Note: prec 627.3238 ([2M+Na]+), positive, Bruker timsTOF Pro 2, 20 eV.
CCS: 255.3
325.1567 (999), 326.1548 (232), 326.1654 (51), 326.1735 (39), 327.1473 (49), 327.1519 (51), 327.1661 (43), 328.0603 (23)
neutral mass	302.1664
formula	C14H26N2O3S
